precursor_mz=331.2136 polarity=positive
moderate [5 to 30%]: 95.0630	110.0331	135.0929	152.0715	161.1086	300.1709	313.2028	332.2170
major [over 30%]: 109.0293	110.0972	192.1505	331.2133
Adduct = [M+H]+
Formula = C18H26N4O2
Groups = amide, tertiary amine, piperidine, furan, pyrazole
Smiles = Cc1cc(C(=O)N(C)CC2CCCN(C)C2c2ccnn2C)co1
Name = N,5-dimethyl-N-{[(2R,3S)-1-methyl-2-(1-methyl-1H-pyrazol-5-yl)piperidin-3-yl]methyl}furan-3-carboxamide
Instrument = Bruker timsTOF Pro 2
Collision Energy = 20/40/60 eV combined
Ccs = 181.7
